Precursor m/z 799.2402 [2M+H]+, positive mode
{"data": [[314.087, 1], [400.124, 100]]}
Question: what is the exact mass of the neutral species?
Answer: 399.1165
Question: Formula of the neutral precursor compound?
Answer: C19H18FN5O2S
Question: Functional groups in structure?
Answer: amide, lactam, benzene ring, piperazine, thiophene, aryl fluoride
Question: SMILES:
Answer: CC1(C)C(=O)NCCN1C(=O)c1nc(-c2cccs2)n(-c2ccc(F)cc2)n1
Question: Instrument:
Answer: Bruker timsTOF Pro 2
Question: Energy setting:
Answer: 20 eV
Question: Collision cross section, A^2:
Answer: 279.4
